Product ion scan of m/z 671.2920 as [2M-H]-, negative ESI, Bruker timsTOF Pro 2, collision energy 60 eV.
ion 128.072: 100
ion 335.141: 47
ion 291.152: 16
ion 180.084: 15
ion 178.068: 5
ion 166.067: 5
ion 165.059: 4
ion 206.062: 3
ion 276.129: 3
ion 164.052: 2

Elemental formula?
C17H21FN2O4
Assign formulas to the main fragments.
335.141 C17H20FN2O4-; 291.152 C16H20FN2O2-; 206.062 C11H9FNO2-; 166.067 C9H9FNO-; 128.072 C6H10NO2-
SMILES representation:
Cc1cc(F)ccc1C(=O)N(C)CC(=O)N1CCC(C(=O)O)CC1
